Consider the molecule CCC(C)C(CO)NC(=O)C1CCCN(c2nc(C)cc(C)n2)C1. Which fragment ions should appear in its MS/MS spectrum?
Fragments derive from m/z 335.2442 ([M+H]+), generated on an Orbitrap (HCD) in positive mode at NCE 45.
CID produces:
• m/z = 190.1340, h = 999, id = C11H16N3+
• m/z = 218.1291, h = 338, id = C12H16N3O+
• m/z = 162.1028, h = 102, id = C9H12N3+
• m/z = 136.0871, h = 96, id = C7H10N3+
• m/z = 168.1385, h = 90, id = C10H18NO+
• m/z = 217.1452, h = 80, id = C12H17N4+
• m/z = 236.1397, h = 45
• m/z = 150.1028, h = 42, id = C8H12N3+
• m/z = 125.0711, h = 40, id = C6H9N2O+
• m/z = 194.1542, h = 37, id = C12H20NO+
• m/z = 200.1186, h = 27, id = C12H14N3+
